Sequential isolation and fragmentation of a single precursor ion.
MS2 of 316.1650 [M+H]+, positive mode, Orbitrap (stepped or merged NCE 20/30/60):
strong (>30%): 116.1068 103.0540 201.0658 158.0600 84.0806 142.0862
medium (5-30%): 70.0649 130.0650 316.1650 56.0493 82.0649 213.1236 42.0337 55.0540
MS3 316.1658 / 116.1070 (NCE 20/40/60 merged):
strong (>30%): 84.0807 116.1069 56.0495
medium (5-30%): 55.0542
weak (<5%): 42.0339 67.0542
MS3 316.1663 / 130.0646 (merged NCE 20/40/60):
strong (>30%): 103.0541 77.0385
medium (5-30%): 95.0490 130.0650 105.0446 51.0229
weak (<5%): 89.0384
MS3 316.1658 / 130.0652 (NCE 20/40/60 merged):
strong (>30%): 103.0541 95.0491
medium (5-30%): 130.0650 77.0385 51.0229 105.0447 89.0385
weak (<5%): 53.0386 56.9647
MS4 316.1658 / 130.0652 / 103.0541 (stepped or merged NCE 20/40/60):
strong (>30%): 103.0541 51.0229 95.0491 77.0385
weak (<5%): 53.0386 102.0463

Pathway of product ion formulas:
C17H22N3O3+, minus C11H8N2O2 gives C6H14NO+
C17H22N3O3+, minus C8H14N2O3 gives C9H8N+, minus CHN gives C8H7+
Q: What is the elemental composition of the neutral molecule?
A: C17H21N3O3
Q: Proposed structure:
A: COC1CCCN(C(=O)NCc2coc(-c3ccccc3)n2)C1
